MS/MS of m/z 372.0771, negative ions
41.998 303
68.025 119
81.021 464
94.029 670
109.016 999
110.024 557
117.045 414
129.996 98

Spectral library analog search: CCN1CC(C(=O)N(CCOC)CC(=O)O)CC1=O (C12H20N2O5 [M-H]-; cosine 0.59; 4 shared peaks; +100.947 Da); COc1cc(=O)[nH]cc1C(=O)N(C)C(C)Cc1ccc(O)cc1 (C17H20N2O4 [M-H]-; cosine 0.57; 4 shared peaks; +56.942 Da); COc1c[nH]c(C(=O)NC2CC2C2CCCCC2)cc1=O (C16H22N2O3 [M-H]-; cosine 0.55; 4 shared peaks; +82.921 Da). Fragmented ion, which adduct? [M-H]-. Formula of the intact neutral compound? C16H15N5O4S. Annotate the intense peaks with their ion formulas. 94.029 C5H4NO-; 68.025 C2H2N3-; 41.998 CNO-. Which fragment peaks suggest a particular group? 41.998 = cyanate. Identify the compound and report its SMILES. CCOc1ncccc1S(=O)(=O)NC(=O)c1ccc(-n2cnnc2)cc1. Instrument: Orbitrap ID-X. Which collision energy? 60% (normalized).
